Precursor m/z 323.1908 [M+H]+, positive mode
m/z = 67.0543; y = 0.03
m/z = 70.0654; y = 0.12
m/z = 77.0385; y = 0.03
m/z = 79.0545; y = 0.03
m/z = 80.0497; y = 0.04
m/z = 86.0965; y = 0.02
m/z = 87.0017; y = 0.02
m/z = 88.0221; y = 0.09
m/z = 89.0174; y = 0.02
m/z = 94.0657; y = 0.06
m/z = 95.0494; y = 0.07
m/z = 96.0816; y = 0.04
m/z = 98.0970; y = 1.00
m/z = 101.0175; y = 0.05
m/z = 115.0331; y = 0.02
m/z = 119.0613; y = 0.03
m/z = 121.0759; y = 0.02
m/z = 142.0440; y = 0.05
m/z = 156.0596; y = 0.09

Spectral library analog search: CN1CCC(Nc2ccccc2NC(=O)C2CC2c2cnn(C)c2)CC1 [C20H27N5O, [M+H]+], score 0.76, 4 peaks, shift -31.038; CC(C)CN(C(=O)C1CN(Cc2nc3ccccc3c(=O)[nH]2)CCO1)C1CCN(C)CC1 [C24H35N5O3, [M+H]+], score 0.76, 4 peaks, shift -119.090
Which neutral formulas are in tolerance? C16H26N4OS (+2.5 ppm), C21H23FN2 (-3.1 ppm), C14H28FN2O3P (+4.2 ppm); 23 CHNOPSFCl formulas within 10 ppm
Which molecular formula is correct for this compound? C16H26N4OS
Molecular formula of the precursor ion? C16H27N4OS+
Note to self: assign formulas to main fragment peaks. 156.0596 C6H10N3S+, 142.0440 C5H8N3S+, 101.0175 C3H5N2S+, 98.0970 C6H12N+, 96.0816 C6H10N+, 95.0494 C6H7O+, 94.0657 C6H8N+, 70.0654 C4H8N+
Any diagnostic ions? 70.0654 = pyrrolinium (proline/pyrrolidine immonium)
Propose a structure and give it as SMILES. C(C)c1nsc(N2CC3COCC3(CN3CCCCC3)C2)n1
MS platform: Bruker timsTOF Pro 2
Collision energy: 60 eV
CCS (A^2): 171.8
